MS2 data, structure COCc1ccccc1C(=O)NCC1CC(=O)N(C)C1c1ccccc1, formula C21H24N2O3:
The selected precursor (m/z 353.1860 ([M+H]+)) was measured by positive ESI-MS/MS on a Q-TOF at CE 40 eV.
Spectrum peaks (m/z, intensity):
• 91.055 — 39 (C7H7+)
• 117.070 — 7 (C9H9+)
• 118.065 — 3 (C8H8N+)
• 119.050 — 48 (C8H7O+)
• 120.081 — 13 (C8H10N+)
• 129.070 — 7 (C10H9+)
• 130.067 — 5 (C9H8N+)
• 131.073 — 18 (C9H9N+)
• 131.086 — 16 (C10H11+)
• 132.082 — 4 (C9H10N+)
• 134.060 — 4 (C8H8NO+)
• 146.061 — 45 (C9H8NO+)
• 149.060 — 100 (C9H9O2+)
• 155.073 — 15 (C11H9N+)
• 186.092 — 16 (C12H12NO+)
• 188.107 — 5 (C12H14NO+)
• 244.113 — 3 (C18H14N+)
• 246.128 — 9 (C18H16N+)
• 303.149 — 37 (C20H19N2O+)
Collision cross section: 180.4
